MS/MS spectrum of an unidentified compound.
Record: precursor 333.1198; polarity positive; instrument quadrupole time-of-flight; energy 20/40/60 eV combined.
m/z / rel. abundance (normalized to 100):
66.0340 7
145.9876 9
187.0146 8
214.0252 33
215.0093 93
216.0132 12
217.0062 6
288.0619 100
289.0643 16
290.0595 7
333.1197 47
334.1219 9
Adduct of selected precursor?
[M+H]+
Empirical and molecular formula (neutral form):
C13H18F2N4O2S
Proposed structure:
CN(C)CC(CO)NC(=O)c1cc2c(C(F)F)nn(C)c2s1
